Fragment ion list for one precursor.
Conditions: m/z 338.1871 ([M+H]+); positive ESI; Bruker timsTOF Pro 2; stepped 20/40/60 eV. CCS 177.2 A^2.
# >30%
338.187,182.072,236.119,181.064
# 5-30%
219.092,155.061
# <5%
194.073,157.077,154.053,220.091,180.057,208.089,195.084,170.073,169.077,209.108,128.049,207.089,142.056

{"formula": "C20H23N3O2", "smiles": "N#Cc1cnc2ccccc2c1N1CCC(OCC2CCOC2)CC1"}
